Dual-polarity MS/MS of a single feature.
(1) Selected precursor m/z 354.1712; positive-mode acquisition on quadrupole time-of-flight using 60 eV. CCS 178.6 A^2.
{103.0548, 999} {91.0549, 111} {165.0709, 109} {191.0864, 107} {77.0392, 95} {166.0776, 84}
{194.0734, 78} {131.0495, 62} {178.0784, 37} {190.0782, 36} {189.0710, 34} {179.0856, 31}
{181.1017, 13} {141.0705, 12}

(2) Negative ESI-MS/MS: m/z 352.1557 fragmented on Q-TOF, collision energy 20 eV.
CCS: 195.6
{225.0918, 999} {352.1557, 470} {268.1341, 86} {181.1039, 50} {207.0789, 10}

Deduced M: 353.1639 from 354.1712 as [M+H]+; 353.1630 from 352.1557 as [M-H]-.
- Determine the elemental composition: C21H23NO4
- Which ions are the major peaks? from the [M-H]- precursor, 268.1341 C17H18NO2-; 181.1039 C14H13-
- Assigned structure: O=C(O)CC1CN(C(=O)c2ccccc2CCc2ccccc2)CCO1
